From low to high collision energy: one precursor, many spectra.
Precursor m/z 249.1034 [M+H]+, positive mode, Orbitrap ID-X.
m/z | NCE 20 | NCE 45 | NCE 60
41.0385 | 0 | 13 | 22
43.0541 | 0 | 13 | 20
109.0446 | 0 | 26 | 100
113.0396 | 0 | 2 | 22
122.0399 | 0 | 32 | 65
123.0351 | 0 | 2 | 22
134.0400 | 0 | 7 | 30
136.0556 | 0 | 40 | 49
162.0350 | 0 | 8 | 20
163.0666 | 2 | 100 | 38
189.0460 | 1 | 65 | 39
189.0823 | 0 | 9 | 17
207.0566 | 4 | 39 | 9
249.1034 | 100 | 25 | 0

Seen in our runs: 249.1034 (C13H14FN2O2+) tops the low-energy scan, 109.0446 (C7H6F+) tops the high-energy scan.
What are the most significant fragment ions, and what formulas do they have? 207.0566 C10H8FN2O2+, 189.0823 C11H10FN2+, 189.0460 C10H6FN2O+, 163.0666 C9H8FN2+, 109.0446 C7H6F+, 43.0541 C3H7+, 41.0385 C3H5+. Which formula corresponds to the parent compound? C13H13FN2O2. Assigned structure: CC(C)c1c(C(=O)O)cnn1-c1ccc(F)cc1.
